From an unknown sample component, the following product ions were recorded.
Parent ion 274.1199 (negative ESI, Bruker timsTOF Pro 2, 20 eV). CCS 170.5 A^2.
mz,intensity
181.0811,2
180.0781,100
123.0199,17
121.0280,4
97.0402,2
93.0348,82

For [M-H]- the neutral molecule weighs 274.1199 + 1.0073 = 275.1272.
Got 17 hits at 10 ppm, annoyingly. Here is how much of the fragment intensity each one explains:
C14H17N3O3 +0.7 ppm, 99%
C11H18FN3O4 -3.5 ppm, 99%
C9H18ClN7O +3.8 ppm, 99%
C8H18N7O2P +4.4 ppm, 99%
Equal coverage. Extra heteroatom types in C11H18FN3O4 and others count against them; C14H17N3O3 stands (+0.7 ppm, RDBE 8).
The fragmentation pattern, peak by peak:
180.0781 C8H10N3O2-, loss of C6H6O
123.0199 C5H3N2O2-, loss of C9H13NO
93.0348 C6H5O-, loss of C8H11N3O2
These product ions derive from Cc1n[nH]c(C(=O)NC(C)COc2ccccc2)c1O, molecular formula C14H17N3O3.
